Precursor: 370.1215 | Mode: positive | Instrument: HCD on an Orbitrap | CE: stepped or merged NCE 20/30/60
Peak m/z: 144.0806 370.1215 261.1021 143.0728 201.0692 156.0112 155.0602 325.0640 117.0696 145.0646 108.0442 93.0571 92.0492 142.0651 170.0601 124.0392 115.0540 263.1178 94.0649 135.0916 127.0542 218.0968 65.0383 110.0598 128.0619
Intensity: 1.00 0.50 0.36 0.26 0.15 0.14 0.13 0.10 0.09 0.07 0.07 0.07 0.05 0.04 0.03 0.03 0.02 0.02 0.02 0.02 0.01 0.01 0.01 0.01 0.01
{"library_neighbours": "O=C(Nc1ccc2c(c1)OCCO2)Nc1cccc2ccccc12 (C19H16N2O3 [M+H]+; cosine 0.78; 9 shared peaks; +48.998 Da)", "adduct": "[M+H]+", "candidate_formulas": "C19H19N3O3S (-1.3 ppm), C13H22Cl2FN5O2 (+2.1 ppm), C12H22ClFN5O3P (+2.6 ppm), C13H24ClF4NO2S (-2.8 ppm), C11H18ClF2N7O3 (+3.9 ppm); 51 CHNOPSFCl formulas within 5 ppm", "formula": "C19H19N3O3S", "fragments": "261.1021 C17H13N2O+; 201.0692 C8H13N2O2S+; 156.0112 C6H6NO2S+; 144.0806 C10H10N+; 143.0728 C10H9N+", "name": "N-ethyl-4-[(naphthalen-1-ylcarbamoyl)amino]benzenesulfonamide", "smiles": "CCNS(=O)(=O)c1ccc(NC(=O)Nc2cccc3ccccc23)cc1"}
